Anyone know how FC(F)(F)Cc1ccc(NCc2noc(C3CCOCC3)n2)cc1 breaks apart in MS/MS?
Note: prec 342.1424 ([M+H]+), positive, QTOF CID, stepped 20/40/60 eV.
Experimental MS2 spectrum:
342.143; 447 | 259.132; 668 | 230.090; 999 | 213.063; 250 | 201.064; 255 | 147.079; 352 | 146.072; 397 | 130.053; 186
